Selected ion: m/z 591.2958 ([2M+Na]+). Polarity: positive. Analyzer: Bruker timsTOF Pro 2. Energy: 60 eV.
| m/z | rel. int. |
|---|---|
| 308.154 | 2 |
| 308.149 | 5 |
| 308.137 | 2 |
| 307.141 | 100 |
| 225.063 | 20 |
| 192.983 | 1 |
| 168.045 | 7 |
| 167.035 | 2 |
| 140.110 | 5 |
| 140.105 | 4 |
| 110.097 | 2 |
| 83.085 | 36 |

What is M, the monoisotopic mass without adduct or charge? 284.1525
Top-ranked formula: C17H20N2O2
Looking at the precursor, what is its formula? C34H40N4NaO4+
Peak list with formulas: 307.141 C17H20N2NaO2+; 225.063 C11H10N2NaO2+; 83.085 C6H11+
Assigned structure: CC(N(C)C(=O)c1cc(-c2ccccc2)on1)C1(C)CC1
What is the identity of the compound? N-methyl-N-[1-(1-methylcyclopropyl)ethyl]-5-phenyl-1,2-oxazole-3-carboxamide
